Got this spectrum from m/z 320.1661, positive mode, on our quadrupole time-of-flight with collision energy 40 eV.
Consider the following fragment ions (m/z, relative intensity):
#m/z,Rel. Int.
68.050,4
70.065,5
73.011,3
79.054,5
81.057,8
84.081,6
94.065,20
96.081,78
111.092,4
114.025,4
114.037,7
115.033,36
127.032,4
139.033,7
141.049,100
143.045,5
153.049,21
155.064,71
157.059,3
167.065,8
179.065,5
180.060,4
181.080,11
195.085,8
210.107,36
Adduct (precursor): [M+H]+. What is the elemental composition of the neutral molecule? C14H21N7S. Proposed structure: C1(n2nnnc2CN2CCN(c3nc(C)cs3)C(C)C2)CC1.
